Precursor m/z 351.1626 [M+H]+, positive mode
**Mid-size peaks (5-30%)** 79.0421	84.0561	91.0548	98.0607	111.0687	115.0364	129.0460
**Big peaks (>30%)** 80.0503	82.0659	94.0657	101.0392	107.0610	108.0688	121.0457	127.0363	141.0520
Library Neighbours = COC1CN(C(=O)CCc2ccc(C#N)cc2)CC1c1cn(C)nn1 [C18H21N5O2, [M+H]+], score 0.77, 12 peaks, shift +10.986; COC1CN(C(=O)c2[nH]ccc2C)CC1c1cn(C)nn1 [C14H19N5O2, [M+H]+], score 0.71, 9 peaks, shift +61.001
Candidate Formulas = C17H20F2N4O2 (-0.3 ppm), C10H25F3N6S2 (+5.4 ppm), C17H23FN4OS (-6.7 ppm); 61 CHNOPSFCl formulas within 10 ppm
Formula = C17H20F2N4O2
Fragments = 141.0520 C8H7F2+; 127.0363 C7H5F2+; 115.0364 C6H5F2+; 108.0688 C6H8N2+; 98.0607 C5H8NO+; 84.0561 C3H6N3+; 82.0659 C5H8N+
Rdbe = 9
Smiles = COC1CN(C(=O)CCc2cccc(F)c2F)CC1c1cn(C)nn1
Instrument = Bruker timsTOF Pro 2
Collision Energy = 60 eV
Ccs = 167.3
